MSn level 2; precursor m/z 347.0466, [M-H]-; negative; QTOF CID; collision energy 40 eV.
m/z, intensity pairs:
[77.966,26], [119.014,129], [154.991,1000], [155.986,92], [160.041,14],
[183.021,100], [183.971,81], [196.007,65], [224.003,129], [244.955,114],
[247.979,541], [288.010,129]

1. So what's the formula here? C13H17ClN2O5S
2. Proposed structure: CC(C)(CC(N)=O)NS(=O)(=O)c1cc2c(cc1Cl)OCCO2
